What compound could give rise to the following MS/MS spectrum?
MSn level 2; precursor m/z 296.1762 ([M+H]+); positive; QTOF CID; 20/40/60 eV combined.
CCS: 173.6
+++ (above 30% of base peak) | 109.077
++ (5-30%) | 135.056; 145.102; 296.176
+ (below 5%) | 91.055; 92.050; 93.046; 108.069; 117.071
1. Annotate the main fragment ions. 145.102 C11H13+; 135.056 C7H7N2O+; 109.077 C6H9N2+; 108.069 C6H8N2+
2. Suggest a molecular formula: C18H21N3O
3. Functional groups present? urea, benzene ring, pyridine
4. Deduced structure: Cc1cnccc1NC(=O)NC1CC(C)(C)c2ccccc21
